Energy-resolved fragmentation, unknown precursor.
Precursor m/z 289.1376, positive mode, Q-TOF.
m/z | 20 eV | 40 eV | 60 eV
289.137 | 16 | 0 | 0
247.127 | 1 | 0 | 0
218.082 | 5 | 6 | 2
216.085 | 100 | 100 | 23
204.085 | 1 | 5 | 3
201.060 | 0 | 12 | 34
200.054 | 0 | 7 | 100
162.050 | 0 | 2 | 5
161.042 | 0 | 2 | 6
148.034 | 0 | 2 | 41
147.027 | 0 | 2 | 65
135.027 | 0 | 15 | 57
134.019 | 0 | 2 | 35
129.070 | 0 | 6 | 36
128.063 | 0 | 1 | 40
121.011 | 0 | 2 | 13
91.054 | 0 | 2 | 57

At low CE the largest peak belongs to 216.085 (C13H14NS+); by high CE, 200.054 (C12H10NS+) is largest.
{"adduct": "[M+H]+", "formula": "C16H20N2OS", "smiles": "CCc1sc(CCN(C)C(C)=O)nc1-c1ccccc1", "name": "N-[2-(5-ethyl-4-phenyl-1,3-thiazol-2-yl)ethyl]-N-methylacetamide"}
